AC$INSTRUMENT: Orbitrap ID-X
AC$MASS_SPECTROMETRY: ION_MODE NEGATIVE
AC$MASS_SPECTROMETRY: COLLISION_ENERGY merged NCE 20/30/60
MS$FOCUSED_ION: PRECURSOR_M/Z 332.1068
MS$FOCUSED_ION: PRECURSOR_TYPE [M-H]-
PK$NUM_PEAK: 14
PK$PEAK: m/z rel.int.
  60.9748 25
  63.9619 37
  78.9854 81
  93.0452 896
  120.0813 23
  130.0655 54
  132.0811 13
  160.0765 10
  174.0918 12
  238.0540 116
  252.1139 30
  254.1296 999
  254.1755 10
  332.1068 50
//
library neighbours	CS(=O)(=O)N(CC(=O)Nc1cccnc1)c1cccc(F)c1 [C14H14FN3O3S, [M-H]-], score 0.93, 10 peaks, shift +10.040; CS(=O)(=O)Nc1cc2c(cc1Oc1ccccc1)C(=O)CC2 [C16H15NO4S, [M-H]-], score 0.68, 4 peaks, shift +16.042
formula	C16H19N3O3S
fragments	254.1296 C15H16N3O-, 238.0540 C11H12NO3S-, 93.0452 C5H5N2-
smiles	Cc1ccc(C)c(N(CC(=O)Nc2cccnc2)S(C)(=O)=O)c1
